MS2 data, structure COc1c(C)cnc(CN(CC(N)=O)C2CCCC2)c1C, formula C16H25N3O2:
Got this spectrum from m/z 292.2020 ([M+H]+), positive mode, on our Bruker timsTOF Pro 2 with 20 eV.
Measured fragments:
150.0920 | 7 [C9H12NO+]; 179.1189 | 13 [C10H15N2O+]; 207.1136 | 2 [C11H15N2O2+]; 224.1401 | 8 [C11H18N3O2+]; 247.1817 | 100 [C15H23N2O+]; 275.1758 | 3 [C16H23N2O2+]; 292.2023 | 62 [C16H26N3O2+]
